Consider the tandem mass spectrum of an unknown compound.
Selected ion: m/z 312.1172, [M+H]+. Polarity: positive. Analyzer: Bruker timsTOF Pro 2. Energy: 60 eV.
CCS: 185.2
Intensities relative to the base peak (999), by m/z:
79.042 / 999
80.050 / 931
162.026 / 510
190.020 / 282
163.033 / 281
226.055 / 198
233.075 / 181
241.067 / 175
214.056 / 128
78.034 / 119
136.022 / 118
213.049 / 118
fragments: 233.075 C12H13N2OS+, 214.056 C12H10N2S+, 190.020 C9H6N2OS+, 163.033 C8H7N2S+, 162.026 C8H6N2S+, 80.050 C5H6N+, 79.042 C5H5N+, 78.034 C5H4N+
formula: C17H17N3OS
smiles: CCCCc1ccc2nc(NC(=O)c3ccncc3)sc2c1
